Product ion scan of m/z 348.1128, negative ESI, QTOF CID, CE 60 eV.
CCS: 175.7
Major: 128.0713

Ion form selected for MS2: [M-H]-
Empirical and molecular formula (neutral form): C17H20ClN3O3
Anyone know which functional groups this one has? carboxylic acid, urea, benzene ring, indole, piperidine, aryl chloride
Known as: 1-{[2-(7-chloro-1H-indol-3-yl)ethyl]carbamoyl}piperidine-4-carboxylic acid
Structure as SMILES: O=C(O)C1CCN(C(=O)NCCc2c[nH]c3c(Cl)cccc23)CC1
